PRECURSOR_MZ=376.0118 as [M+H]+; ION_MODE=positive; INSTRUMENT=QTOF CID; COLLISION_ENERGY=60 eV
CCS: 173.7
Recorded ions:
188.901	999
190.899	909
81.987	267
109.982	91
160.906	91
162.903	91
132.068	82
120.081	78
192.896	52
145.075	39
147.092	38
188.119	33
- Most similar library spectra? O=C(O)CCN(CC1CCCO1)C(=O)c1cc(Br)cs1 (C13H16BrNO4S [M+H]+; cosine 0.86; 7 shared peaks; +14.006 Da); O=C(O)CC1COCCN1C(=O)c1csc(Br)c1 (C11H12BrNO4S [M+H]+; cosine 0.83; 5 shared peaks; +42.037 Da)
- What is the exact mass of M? 375.0041
- Empirical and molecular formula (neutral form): C16H14BrN3OS
- Which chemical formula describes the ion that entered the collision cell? C16H15BrN3OS+
- MS2 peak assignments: 188.901 C5H2BrOS+; 188.119 C11H14N3+; 160.906 C4H2BrS+; 81.987 C4H2S+
- Which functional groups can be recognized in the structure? amide, benzene ring, thiophene, pyrazole, aryl bromide
- Propose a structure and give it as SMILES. c1csc(C(=O)Nc2cc(C)nn2-c2ccc(C)cc2)c1Br
- Compound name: 3-bromo-N-[3-methyl-1-(4-methylphenyl)-1H-pyrazol-5-yl]thiophene-2-carboxamide
